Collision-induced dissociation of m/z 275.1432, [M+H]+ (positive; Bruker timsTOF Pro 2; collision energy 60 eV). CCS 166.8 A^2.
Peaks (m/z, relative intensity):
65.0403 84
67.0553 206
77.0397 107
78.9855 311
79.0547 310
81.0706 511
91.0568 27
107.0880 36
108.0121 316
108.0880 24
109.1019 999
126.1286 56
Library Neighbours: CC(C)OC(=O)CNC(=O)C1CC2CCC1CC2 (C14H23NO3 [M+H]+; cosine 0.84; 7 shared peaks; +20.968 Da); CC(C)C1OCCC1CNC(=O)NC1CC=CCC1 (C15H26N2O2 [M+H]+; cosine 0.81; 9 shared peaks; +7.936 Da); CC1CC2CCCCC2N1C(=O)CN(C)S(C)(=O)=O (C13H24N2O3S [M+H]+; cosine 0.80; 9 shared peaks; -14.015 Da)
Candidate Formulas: C12H22N2O3S (+3.0 ppm), C8H21F2N4O2P (-4.0 ppm), C9H21ClF2N4O (-4.6 ppm), C13H15FN6 (+6.2 ppm), C12H22F4S (-7.0 ppm); 17 CHNOPSFCl formulas within 10 ppm
Formula: C12H22N2O3S
Precursor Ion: C12H23N2O3S+
Fragments: 109.1019 C8H13+; 108.0121 C2H6NO2S+; 81.0706 C6H9+
Groups: amide, sulfonamide
Smiles: CS(=O)(=O)NCCC(=O)NCC1CC2CCC1C2
Name: N-({bicyclo[2.2.1]heptan-2-yl}methyl)-3-methanesulfonamidopropanamide
